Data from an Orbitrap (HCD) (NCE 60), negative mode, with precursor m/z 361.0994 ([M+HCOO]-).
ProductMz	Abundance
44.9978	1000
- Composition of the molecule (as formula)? C14H21ClN2O2S
- What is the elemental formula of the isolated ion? C15H22ClN2O4S-
- SMILES: CC1(C)CC(NC(=O)NCCc2ccc(Cl)s2)CCO1
